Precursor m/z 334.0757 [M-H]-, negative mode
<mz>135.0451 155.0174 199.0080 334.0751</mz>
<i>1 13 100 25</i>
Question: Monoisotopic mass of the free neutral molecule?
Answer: 335.0827
Question: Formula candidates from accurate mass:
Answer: C16H17NO5S (+0.7 ppm), C16H15ClFN3O2 (-2.1 ppm), C9H12ClF2N9O (+2.5 ppm), C8H13F4N5O5 (-6.9 ppm), C10H22ClNO7S (+7.2 ppm); 78 CHNOPSFCl formulas within 10 ppm
Question: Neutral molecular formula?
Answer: C16H17NO5S
Question: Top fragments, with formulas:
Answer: 199.0080 C8H7O4S-, 155.0174 C7H7O2S-
Question: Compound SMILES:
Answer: CCc1ccc(O)c(NS(=O)(=O)c2ccc(C)c(C(=O)O)c2)c1
Question: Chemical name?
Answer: 5-[(5-ethyl-2-hydroxyphenyl)sulfamoyl]-2-methylbenzoic acid
Question: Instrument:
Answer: Bruker timsTOF Pro 2
Question: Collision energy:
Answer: 20 eV
Question: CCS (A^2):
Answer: 166.6
